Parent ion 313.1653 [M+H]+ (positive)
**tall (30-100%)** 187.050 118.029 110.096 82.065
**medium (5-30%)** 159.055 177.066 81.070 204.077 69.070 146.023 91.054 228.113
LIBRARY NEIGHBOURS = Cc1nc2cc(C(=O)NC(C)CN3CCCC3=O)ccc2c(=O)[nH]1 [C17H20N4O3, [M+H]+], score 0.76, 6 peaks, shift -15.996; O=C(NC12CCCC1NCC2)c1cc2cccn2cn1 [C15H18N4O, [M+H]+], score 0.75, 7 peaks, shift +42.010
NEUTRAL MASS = 312.1586
CANDIDATE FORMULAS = C14H24ClF3N2 (0.0 ppm), C12H21ClN8 (+0.8 ppm), C17H20N4O2 (-1.9 ppm), C16H24O6 (+2.4 ppm), C12H23F3N4S (-4.9 ppm); 16 CHNOPSFCl formulas within 5 ppm
FORMULA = C17H20N4O2
FRAGMENTS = 187.050 C10H7N2O2+; 159.055 C9H7N2O+; 110.096 C7H12N+; 82.065 C5H8N+; 81.070 C6H9+
GROUPS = amide; secondary amine; benzene ring; pyrrolidine; pyrimidine
SMILES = c12cc(C(=O)NC3CCNC34CCC4)ccc1c(=O)[nH]c(C)n2
INSTRUMENT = Orbitrap ID-X
COLLISION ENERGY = NCE 60%
